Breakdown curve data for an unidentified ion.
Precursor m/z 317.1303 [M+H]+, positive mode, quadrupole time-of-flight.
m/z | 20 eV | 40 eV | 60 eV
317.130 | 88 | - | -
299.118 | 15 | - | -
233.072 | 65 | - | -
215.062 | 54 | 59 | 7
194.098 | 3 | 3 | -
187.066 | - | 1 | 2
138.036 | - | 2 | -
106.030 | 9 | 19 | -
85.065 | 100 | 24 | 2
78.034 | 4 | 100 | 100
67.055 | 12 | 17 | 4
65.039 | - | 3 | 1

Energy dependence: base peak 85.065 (C5H9O+) at low CE -> 78.034 (C5H4N+) at high CE.
Give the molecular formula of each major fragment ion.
299.118 C17H16FN2O2+, 233.072 C12H10FN2O2+, 215.062 C12H8FN2O+, 85.065 C5H9O+, 78.034 C5H4N+, 67.055 C5H7+
Neutral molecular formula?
C17H17FN2O3
Write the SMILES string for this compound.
O=C(Nc1cc(F)ccc1OCC1CCCO1)c1ccccn1
